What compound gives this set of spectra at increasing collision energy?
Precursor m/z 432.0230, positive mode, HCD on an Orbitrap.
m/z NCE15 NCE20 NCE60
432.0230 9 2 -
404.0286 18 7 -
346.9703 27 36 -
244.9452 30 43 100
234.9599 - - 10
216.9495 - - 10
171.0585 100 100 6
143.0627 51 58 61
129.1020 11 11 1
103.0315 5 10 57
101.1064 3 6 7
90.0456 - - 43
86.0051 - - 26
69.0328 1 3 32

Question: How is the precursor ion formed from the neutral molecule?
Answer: [M+H]+
Question: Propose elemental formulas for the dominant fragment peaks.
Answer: 404.0286 C14H19IN3OS+, 346.9703 C11H12IN2OS+, 171.0585 C7H11N2OS+, 143.0627 C6H11N2S+, 129.1020 C6H13N2O+, 103.0315 C3H7N2S+, 90.0456 C7H6+, 86.0051 C3H4NS+
Question: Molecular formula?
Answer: C15H18IN3O2S
Question: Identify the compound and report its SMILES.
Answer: CCC1C(=O)NCCN1C(=S)NC(=O)c1ccc(C)c(I)c1
